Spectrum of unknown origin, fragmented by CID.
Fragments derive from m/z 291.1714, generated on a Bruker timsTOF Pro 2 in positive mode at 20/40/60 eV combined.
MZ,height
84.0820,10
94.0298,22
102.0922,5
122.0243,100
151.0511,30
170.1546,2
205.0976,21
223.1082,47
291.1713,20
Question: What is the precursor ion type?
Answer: [M+H]+
Question: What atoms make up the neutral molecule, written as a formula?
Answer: C16H22N2O3
Question: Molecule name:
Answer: 3-[4-(cyclopentyloxy)piperidine-1-carbonyl]pyridin-2-ol
Question: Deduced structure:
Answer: O=C(c1cccnc1O)N1CCC(OC2CCCC2)CC1
